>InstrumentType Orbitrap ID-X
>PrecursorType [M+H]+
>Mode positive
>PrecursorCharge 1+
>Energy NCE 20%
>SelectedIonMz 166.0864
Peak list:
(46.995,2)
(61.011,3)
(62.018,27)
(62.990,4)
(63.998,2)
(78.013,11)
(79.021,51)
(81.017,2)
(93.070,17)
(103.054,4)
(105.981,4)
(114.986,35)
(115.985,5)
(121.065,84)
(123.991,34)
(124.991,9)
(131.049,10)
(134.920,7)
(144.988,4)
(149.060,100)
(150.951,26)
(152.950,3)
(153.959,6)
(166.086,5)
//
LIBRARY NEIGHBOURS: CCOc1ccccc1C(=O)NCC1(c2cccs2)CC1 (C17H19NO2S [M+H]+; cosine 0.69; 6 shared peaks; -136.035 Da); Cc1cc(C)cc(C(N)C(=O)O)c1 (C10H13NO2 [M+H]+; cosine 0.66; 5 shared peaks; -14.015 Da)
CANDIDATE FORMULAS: C9H11NO2 (+0.9 ppm)
FORMULA: C9H11NO2
PRECURSOR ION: C9H12NO2+
FRAGMENTS: 149.060 C9H9O2+, 131.049 C9H7O+, 121.065 C8H9O+, 103.054 C8H7+, 93.070 C7H9+
NEUTRAL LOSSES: H3N (ammonia) to 149.060
GROUPS: carboxylic acid, primary amine, benzene ring
SMILES: NCc1ccccc1CC(=O)O
